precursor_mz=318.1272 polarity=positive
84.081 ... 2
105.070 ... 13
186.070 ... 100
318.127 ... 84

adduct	[M+H]+
candidate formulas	C16H19N3O2S (+0.4 ppm), C16H16F5N (-1.2 ppm), C9H19N9S2 (-1.8 ppm), C9H22ClFN5O2P (+4.9 ppm); 24 CHNOPSFCl formulas within 5 ppm
formula	C16H19N3O2S
fragments	186.070 C7H12N3OS+; 105.070 C8H9+
smiles	Cc1cccc(CC(=O)N2CCC(Oc3nncs3)CC2)c1
instrument	Orbitrap ID-X
collision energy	NCE 20
